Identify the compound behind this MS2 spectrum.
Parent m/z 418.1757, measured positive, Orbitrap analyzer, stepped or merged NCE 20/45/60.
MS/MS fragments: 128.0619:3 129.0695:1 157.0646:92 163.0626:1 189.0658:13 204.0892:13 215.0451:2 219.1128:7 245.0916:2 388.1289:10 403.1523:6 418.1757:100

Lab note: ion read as [M+H]+, so M = 418.1757 - 1.0073 = 417.1684 Da.
Exam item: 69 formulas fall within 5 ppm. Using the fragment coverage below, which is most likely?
C19H24ClN7O2 +1.0 ppm, 100%
C24H23N3O4 -1.0 ppm, 100%
C15H25FN7O4P -1.3 ppm, 100%
C18H24N7O3P +1.4 ppm, 100%
Result: C24H23N3O4 (-1.0 ppm, RDBE 15). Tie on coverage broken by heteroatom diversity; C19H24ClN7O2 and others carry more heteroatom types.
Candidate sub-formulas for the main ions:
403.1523 C23H21N3O4+, loss of a methyl radical (CH3)
388.1289 C22H18N3O4+, loss of C2H6
219.1128 C12H15N2O2+, loss of C12H9NO2
204.0892 C11H12N2O2+, loss of C13H12NO2
157.0646 C11H9O+, loss of C13H15N3O3
128.0619 C10H8+, loss of C14H16N3O4
Which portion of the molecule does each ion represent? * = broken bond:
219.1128 *c1cc(-c2cc(OC)ccc2OC)nn1C
157.0646 *Cc1ccc(-c2ccoc2)cc1
The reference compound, COc1ccc(OC)c(-c2cc(C(=O)NCc3ccc(-c4ccoc4)cc3)n(C)n2)c1, has the formula C24H23N3O4.
